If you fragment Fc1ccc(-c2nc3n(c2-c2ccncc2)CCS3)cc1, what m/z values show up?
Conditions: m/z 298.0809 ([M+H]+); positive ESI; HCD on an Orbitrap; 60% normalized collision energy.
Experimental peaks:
# 30-100%
105.045 212.075
# 5-30%
252.093 298.081 149.017 270.050 264.093 131.060 211.067
# 0-5%
238.078 213.083 144.068
